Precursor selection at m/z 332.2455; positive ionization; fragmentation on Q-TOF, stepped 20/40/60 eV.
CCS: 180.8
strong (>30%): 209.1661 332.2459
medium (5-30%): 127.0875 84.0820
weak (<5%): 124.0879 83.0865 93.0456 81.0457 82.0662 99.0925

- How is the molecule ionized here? [M+H]+
- From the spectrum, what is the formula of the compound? C18H29N5O
- Inferred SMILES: CN(Cc1cnccn1)C(=O)NCC1CCCN1C1CCCCC1
- Known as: 3-[(1-cyclohexylpyrrolidin-2-yl)methyl]-1-methyl-1-[(pyrazin-2-yl)methyl]urea
